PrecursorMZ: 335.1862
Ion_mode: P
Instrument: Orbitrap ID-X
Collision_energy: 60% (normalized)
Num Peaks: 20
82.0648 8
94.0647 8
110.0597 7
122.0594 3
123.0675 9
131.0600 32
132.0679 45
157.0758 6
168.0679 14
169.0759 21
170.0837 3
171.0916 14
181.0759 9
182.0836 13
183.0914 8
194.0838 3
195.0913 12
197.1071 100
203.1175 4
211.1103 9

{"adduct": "[M+H]+", "neutral_mass": "334.1794", "precursor_ion": "C20H23N4O+", "fragments": "197.1071 C13H13N2+, 132.0679 C8H8N2+, 131.0600 C8H7N2+", "formula": "C20H22N4O", "rdbe": "12", "groups": "tertiary amine, pyridine, piperidine", "smiles": "c1cc2cccnc2nc1C1CCN(Cc2ccn(C)c(=O)c2)CC1"}
